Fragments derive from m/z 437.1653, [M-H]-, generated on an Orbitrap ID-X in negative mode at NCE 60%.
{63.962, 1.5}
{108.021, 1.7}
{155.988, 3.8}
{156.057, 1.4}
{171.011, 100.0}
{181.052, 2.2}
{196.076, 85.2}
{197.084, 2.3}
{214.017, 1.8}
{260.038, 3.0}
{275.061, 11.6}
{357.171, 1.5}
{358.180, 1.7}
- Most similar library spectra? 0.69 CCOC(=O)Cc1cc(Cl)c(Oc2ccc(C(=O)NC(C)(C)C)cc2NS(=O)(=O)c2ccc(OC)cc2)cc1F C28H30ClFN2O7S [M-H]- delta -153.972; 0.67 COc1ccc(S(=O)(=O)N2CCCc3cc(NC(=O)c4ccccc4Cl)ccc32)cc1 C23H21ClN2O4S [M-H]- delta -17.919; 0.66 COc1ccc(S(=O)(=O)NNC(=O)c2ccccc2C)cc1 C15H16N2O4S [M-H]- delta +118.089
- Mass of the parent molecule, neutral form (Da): 438.1726
- Which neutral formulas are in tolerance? C23H26N4O3S (0.0 ppm), C17H31ClF4N2O2S (-1.2 ppm), C16H23FN10O2S (+3.6 ppm); 98 CHNOPSFCl formulas within 5 ppm
- Formula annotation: C23H26N4O3S
- Structure, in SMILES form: N1(c2ccccn2)CCN(Cc2ccc(NS(=O)(=O)c3ccc(OC)cc3)cc2)CC1
